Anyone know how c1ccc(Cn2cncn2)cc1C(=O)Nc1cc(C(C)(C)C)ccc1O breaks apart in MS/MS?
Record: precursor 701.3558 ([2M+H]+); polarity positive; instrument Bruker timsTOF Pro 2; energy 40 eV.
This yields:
STRONG: 186.066; 295.119; 351.181 | MEDIUM: 226.086; 282.150
Ion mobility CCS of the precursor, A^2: 264.6
